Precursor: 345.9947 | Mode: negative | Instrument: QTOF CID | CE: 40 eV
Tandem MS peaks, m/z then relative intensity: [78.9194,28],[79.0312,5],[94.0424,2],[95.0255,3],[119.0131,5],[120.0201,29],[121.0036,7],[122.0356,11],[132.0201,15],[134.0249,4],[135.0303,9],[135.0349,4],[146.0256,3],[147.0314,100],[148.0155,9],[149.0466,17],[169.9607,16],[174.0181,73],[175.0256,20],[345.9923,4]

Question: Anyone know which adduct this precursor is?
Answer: [M-H]-
Question: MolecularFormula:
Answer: C13H10BrN5O2
Question: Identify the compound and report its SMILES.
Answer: n1(CC(=O)Nc2ccc(Br)cc2)[nH]cc2c(=O)ncnc1-2
